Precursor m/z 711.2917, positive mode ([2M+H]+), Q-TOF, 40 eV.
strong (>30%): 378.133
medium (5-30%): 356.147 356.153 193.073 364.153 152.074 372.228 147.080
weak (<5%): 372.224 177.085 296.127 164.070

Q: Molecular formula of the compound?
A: C20H21NO5
Q: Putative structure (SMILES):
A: C(Oc1ccc(C=CC)cc1OC)C(=O)Nc1ccc2c(c1)OCCO2
Q: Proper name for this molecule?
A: N-(2,3-dihydro-1,4-benzodioxin-6-yl)-2-[2-methoxy-4-(prop-1-en-1-yl)phenoxy]acetamide
